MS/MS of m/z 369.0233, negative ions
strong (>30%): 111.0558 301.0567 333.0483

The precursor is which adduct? [M+Cl]-
Provide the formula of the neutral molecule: C16H15ClN2O2S
Precursor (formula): C16H15Cl2N2O2S-
Give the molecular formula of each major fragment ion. 111.0558 C5H7N2O-
Substructure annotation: amide; lactam; benzene ring; thiophene; aryl chloride
Annotated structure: O=C(NCC1CC(=O)N(c2ccc(Cl)cc2)C1)c1cccs1
MS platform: Orbitrap ID-X
Energy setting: 20% (normalized)
